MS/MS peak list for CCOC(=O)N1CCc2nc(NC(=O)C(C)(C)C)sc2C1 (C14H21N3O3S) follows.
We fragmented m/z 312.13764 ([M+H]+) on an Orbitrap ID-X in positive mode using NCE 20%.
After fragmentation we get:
#Ion m/z  I  assignment
312.13757  100  C14H22N3O3S+
228.08008  5  C9H14N3O2S+
57.06953  15  C4H9+
